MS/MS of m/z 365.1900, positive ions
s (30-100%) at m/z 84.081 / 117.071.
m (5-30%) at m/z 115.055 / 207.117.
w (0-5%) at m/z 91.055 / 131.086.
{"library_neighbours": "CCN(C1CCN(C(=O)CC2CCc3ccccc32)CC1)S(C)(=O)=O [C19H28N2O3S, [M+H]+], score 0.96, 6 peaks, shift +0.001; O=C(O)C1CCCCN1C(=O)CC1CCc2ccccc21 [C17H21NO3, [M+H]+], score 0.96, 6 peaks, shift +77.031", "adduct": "[M+H]+", "formula": "C19H28N2O3S", "precursor_ion": "C19H29N2O3S+", "smiles": "CCCS(=O)(=O)NC1CCN(C(=O)CC2CCc3ccccc32)CC1", "instrument": "Bruker timsTOF Pro 2", "collision_energy": "40 eV", "ccs": "188.9"}
